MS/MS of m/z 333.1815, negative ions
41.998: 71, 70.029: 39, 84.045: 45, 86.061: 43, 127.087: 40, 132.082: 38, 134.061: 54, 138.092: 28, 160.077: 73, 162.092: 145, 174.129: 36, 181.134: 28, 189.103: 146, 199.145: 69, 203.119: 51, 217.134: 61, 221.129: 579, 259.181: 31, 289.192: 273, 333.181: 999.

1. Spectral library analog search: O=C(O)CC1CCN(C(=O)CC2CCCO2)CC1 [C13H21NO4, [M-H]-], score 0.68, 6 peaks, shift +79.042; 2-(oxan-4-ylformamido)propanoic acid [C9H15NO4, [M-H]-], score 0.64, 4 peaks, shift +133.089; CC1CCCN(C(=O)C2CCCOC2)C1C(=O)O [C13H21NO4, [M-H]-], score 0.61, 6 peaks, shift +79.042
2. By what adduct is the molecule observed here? [M-H]-
3. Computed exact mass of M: 334.1893
4. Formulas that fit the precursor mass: C18H26N2O4 (-1.4 ppm), C12H27N6O3P (+1.6 ppm), C9H25F3N8S (+3.8 ppm), C17H29F2O2P (+4.3 ppm); 14 CHNOPSFCl formulas within 5 ppm
5. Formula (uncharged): C18H26N2O4
6. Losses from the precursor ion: CO2 (carbon dioxide) to 289.192
7. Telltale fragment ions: 41.998 = cyanate
8. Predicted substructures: carboxylic acid, amide, tertiary amine, benzene ring, morpholine
9. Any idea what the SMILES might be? CC(C)C1CN(C(C)C(=O)NCc2ccc(C(=O)O)cc2)CCO1
10. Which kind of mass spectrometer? Orbitrap ID-X, MSn scans merged into one pseudo-MS2
11. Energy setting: merged NCE 20/30/40/60
